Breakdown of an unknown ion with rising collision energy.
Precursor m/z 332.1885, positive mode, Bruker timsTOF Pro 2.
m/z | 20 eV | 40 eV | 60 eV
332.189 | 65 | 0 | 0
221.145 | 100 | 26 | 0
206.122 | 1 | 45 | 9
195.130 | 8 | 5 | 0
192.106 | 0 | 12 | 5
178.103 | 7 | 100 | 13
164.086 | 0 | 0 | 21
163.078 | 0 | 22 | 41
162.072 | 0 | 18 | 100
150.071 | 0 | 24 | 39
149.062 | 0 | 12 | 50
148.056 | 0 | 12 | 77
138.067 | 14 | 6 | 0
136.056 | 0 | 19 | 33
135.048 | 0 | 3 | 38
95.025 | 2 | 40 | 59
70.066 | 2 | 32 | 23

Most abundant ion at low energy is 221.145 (C13H18FN2+); at high energy it is 162.072 (C10H9FN+).
Precursor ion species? [M+H]+. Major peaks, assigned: 221.145 C13H18FN2+, 206.122 C12H15FN2+, 192.106 C11H13FN2+, 178.103 C11H13FN+, 164.086 C10H11FN+, 162.072 C10H9FN+, 150.071 C9H9FN+, 149.062 C9H8FN+. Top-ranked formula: C17H22FN5O. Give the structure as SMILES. CC(NC(=O)c1cc[nH]n1)c1cc(F)ccc1N1CCN(C)CC1.
